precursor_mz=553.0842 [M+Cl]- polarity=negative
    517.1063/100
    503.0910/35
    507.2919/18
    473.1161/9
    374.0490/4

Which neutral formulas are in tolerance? C17H26ClF2N4O8P (+0.6 ppm), C27H20ClFN4O4 (-1.8 ppm), C21H23F4N4O3PS (-3.2 ppm); 305 CHNOPSFCl formulas within 5 ppm. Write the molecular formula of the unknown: C27H20ClFN4O4. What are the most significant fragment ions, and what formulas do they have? 517.1063 C27H19ClFN4O4-, 503.0910 C26H17ClFN4O4-. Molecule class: Organoheterocyclic compounds / Benzazepines. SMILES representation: COc1cc(Nc2ncc3c(n2)-c2ccc(Cl)cc2C(c2c(F)cccc2OC)=NC3)ccc1C(=O)O. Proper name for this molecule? Alisertib. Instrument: Orbitrap ID-X. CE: merged NCE 15/20.
